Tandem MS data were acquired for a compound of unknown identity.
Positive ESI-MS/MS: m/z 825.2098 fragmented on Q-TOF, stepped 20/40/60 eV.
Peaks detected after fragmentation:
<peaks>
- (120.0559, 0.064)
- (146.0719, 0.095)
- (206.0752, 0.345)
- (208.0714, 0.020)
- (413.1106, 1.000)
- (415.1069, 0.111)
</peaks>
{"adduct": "[2M+H]+", "neutral_mass": "412.1028", "precursor_ion": "C40H41N8O4S4+", "fragments": "206.0752 C10H12N3S+; 146.0719 C8H8N3+; 120.0559 C6H6N3+", "formula": "C20H20N4O2S2", "rdbe": "13", "groups": "sulfonamide; thioether; benzene ring; pyridine", "smiles": "CSCCC(NS(=O)(=O)c1cccc2ccccc12)c1nnc2ccccn12"}
